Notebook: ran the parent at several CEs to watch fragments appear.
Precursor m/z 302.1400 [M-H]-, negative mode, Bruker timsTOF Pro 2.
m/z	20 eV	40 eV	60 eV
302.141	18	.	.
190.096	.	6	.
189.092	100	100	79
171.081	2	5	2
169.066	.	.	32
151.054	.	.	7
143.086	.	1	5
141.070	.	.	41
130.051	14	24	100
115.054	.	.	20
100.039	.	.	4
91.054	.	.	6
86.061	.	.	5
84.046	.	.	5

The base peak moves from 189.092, C12H13O2-, at the lowest energy to 130.051, C5H8NO3-, at the highest.
1. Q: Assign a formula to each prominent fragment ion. 189.092 C12H13O2-; 169.066 C12H9O-; 141.070 C11H9-; 130.051 C5H8NO3-; 115.054 C9H7-
2. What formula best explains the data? C17H21NO4
3. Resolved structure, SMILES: O=C(O)C1COCCN1C(=O)CC1CCc2ccccc2C1
